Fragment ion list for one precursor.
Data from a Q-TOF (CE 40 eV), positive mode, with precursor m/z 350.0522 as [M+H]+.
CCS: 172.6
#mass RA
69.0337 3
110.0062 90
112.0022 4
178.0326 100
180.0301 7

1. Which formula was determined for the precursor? C16H16NO4S2+
2. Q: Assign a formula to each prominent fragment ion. 178.0326 C9H8NOS+
3. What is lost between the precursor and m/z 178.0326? C7H8O3S
4. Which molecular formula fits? C16H15NO4S2
5. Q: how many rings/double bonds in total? 10
6. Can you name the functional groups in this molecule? benzene ring, thiophene
7. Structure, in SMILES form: Cc1oc(-c2cccs2)nc1COc1cccc(S(C)(=O)=O)c1
